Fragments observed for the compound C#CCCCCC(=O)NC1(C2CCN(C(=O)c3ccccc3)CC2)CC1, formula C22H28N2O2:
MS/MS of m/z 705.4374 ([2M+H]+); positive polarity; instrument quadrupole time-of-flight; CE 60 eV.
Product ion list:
# > 30 %
105.034; 245.166
# 5–30 %
81.070; 124.112; 228.139; 231.186; 353.222
# ≤ 5 %
77.039; 79.055; 214.160; 216.139
Collision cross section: 271.7
